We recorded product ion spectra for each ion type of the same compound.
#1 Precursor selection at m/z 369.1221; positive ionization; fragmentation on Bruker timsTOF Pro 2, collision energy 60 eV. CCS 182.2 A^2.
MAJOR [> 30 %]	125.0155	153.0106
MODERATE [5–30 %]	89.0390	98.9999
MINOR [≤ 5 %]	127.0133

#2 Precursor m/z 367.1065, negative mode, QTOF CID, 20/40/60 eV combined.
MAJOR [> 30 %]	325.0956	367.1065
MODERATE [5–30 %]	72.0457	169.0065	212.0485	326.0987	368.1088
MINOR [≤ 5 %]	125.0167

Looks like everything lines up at 368.1148 from 369.1221 as [M+H]+; 368.1138 from 367.1065 as [M-H]- neutral.
Question: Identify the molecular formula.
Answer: C17H21ClN2O5
Question: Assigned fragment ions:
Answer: from the [M-H]- precursor, 325.0956 C15H18ClN2O4-, 212.0485 C10H11ClNO2-, 125.0167 C7H6Cl-, 72.0457 C3H6NO-
Question: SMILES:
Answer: CC(=O)N(CC(=O)O)CC1CN(C(=O)c2cccc(Cl)c2C)CCO1
